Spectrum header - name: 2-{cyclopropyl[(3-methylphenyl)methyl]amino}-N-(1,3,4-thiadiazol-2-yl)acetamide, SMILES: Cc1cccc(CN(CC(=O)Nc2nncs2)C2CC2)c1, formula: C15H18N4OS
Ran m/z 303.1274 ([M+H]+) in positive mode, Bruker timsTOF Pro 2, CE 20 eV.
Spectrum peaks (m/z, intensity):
303.1284 45 C15H19N4OS+
206.0755 16
202.1234 60 C13H16NO+
197.0494 4 C7H9N4OS+
174.1284 100 C12H16N+
145.1021 7 C11H13+
105.0704 94 C8H9+
102.0128 3 C2H4N3S+
